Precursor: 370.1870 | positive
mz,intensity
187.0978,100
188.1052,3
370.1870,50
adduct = [M+H]+
formula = C19H23N5O3
precursor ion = C19H24N5O3+
fragments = 188.1052 C10H12N4+, 187.0978 C10H11N4+
class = Diazanaphthalenes / Benzodiazines
smiles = COc1cc(NCc2ccc3nc(N)nc(N)c3c2C)cc(OC)c1OC
name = trimetrexate
instrument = Orbitrap ID-X
collision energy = 20% (normalized)
